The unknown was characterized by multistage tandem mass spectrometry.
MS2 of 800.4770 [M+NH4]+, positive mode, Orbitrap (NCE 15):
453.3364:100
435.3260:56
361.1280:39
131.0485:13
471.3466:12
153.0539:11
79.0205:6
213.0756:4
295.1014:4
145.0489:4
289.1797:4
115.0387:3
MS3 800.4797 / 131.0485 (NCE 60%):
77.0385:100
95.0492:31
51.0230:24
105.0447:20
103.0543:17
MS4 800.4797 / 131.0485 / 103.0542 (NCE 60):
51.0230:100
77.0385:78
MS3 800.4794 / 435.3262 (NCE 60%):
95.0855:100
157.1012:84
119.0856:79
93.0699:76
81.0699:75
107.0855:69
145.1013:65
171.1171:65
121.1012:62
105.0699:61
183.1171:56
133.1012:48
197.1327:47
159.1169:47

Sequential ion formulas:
C41H70NO14+, minus C11H27NO12 gives C30H43O2+
{"formula": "C41H66O14", "smiles": "CC(=CCCC(C)C1CC(O)C2(C)C3CCC4C(C)(C)C(OC5OCC(O)C(O)C5OC5OC(CO)C(O)C(O)C5O)CCC45CC35CC(O)C12C)C(=O)O"}
